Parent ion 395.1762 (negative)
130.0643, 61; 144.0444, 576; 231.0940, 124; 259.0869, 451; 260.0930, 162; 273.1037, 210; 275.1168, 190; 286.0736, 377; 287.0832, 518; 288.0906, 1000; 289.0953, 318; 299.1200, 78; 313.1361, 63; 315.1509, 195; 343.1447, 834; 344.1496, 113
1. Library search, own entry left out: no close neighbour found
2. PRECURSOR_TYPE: [M-H]-
3. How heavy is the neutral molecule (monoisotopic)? 396.1849
4. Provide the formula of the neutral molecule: C23H25FN2O3
5. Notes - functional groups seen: amide, lactam, methoxy, benzene ring, aryl fluoride
6. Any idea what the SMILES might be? c1ccc(F)c(C(C)(OC)C(=O)Nc2ccc3c(c2)CCC(=O)N3CC2CC2)c1
7. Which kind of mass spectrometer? Bruker timsTOF Pro 2
8. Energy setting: 60 eV
9. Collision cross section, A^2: 203.9
